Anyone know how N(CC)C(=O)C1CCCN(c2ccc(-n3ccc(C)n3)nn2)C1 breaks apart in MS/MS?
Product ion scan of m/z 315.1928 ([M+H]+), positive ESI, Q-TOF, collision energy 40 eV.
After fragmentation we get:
strong (>30%): 177.0779 214.1106 242.1407 270.1363
medium (5-30%): 94.0657 140.1077 147.0564 188.0912 200.0942 202.1097 212.0941 252.1253 267.1362 269.1519
weak (<5%): 160.0880 176.0936 204.1251 226.1094 254.1405 297.1837
CCS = 179.1
